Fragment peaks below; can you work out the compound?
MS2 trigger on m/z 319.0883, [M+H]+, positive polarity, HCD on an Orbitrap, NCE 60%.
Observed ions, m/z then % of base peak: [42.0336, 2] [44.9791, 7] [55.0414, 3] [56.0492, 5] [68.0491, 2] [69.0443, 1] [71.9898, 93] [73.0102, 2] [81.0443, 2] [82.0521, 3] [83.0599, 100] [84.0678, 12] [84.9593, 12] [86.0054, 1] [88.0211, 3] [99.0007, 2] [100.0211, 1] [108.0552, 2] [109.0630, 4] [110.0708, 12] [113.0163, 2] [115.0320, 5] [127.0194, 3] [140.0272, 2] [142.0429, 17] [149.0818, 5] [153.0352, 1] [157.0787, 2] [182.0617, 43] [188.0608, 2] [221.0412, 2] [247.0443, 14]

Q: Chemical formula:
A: C11H18N4O3S2
Q: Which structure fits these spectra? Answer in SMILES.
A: COCc1nsc(N2CCN(S(=O)(=O)C3CC3)CC2)n1
